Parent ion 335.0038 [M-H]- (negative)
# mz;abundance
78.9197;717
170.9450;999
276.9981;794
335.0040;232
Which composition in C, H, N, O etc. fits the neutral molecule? C14H13BrN2O3
Assigned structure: Cn1cc(NC(=O)COc2ccc(Br)cc2)ccc1=O
MS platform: Bruker timsTOF Pro 2
Which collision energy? stepped 20/40/60 eV
Collision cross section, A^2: 173.7
